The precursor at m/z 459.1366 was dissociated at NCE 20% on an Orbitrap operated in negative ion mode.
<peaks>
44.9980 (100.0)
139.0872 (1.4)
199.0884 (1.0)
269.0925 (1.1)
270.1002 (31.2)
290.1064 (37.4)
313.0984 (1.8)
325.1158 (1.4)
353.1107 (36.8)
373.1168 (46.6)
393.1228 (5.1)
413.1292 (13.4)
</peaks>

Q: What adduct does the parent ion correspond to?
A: [M+HCOO]-
Q: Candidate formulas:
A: C18H27N2O5PS (+1.4 ppm), C17H20F6N2O3 (+1.4 ppm), C17H29ClF2N2OS2 (+1.5 ppm); 89 CHNOPSFCl formulas within 5 ppm
Q: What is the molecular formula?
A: C17H20F6N2O3
Q: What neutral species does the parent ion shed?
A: CH2O2 (formic acid from the adduct) to 413.1292
Q: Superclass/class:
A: Benzoic acids and derivatives
Q: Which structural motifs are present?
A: amide; secondary amine; benzene ring; piperidine; trifluoromethyl
Q: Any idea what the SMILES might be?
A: FC(F)(F)COc1ccc(OCC(F)(F)F)c(C(=O)NCC2CCCCN2)c1
Q: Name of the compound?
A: flecainide
